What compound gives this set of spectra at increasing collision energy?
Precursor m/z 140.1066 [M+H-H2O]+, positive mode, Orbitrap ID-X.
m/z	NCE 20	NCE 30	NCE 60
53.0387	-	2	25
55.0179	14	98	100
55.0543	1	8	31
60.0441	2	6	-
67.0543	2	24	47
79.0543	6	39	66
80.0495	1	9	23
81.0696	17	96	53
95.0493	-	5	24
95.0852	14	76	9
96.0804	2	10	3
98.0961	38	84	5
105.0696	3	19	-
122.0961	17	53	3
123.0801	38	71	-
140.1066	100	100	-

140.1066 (C8H14NO+) dominates at low energy and 55.0179 (C3H3O+) at high energy.
Major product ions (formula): 123.0801 C8H11O+, 122.0961 C8H12N+, 105.0696 C8H9+, 98.0961 C6H12N+, 96.0804 C6H10N+, 95.0852 C7H11+, 95.0493 C6H7O+, 81.0696 C6H9+
Elemental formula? C8H15NO2
Annotation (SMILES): C1CCCC1(CN)CC(=O)O
Proper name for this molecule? Gababutin
